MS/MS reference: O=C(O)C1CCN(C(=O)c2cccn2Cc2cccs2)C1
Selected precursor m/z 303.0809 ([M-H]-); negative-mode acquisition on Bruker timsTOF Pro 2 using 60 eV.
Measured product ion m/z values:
109.0404; 100 [C5H5N2O-]
125.0305; 51
94.9954; 48 [C5H3S-]
66.0341; 37 [C4H4N-]
91.0302; 30 [C5H3N2-]
82.9959; 29 [C4H3S-]
133.0407; 15 [C7H5N2O-]
93.9883; 10
166.0684; 9
94.0662; 4
